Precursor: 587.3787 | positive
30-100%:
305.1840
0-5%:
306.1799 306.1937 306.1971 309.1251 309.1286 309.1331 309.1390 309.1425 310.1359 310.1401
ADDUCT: [2M+Na]+
FORMULA: C15H26N2O3
FRAGMENTS: 305.1840 C15H26N2NaO3+
INSTRUMENT: Bruker timsTOF Pro 2
COLLISION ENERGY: 20 eV
CCS: 245.0
